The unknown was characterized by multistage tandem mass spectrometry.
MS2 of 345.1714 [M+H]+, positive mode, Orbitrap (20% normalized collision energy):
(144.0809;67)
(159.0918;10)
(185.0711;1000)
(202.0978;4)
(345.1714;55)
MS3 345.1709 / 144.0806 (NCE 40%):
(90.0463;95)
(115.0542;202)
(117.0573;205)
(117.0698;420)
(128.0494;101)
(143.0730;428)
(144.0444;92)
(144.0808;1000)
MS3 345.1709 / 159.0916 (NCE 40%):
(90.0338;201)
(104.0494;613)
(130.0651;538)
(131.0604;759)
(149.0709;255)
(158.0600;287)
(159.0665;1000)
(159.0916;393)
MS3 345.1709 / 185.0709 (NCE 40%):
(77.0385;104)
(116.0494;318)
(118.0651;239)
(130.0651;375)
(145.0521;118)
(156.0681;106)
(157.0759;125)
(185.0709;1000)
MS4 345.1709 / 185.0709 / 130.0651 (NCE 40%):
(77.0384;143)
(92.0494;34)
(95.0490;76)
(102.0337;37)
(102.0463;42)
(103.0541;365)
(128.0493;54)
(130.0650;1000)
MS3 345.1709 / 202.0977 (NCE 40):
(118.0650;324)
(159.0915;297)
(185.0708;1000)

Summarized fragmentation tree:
C21H21N4O+, minus C11H11N3O gives C10H10N+
C21H21N4O+, minus C11H10N2O gives C10H11N2+
C21H21N4O+, minus C10H12N2 gives C11H9N2O+, minus C2HNO gives C9H8N+
C21H21N4O+, minus C10H9N gives C11H12N3O+
{"formula": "C21H20N4O", "smiles": "Cc1cnn(-c2ccccc2)c1C(=O)NCCc1c[nH]c2ccccc12"}
